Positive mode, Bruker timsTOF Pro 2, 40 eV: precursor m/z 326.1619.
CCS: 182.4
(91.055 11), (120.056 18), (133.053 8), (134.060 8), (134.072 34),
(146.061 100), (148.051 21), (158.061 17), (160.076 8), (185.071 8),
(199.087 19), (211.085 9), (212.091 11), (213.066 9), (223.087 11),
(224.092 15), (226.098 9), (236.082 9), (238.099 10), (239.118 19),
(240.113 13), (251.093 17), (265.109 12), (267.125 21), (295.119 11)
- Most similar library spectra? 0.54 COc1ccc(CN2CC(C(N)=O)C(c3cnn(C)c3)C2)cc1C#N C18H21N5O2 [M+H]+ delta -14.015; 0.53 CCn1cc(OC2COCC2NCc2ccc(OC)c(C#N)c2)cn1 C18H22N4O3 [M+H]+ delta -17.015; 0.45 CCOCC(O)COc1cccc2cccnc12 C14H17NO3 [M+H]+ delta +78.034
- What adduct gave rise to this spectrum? [M+H]+
- Candidate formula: C17H19N5O2
- Determine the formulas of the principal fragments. 267.125 C15H15N4O+, 251.093 C14H11N4O+, 199.087 C12H11N2O+, 158.061 C10H8NO+, 148.051 C7H6N3O+, 146.061 C9H8NO+, 134.072 C7H8N3+, 120.056 C6H6N3+
- Enter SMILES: CNC(=O)c1cc(C)ccc1NCc1cc(-c2cnn(C)c2)no1
- Give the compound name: N,5-dimethyl-2-({[3-(1-methyl-1H-pyrazol-4-yl)-1,2-oxazol-5-yl]methyl}amino)benzamide
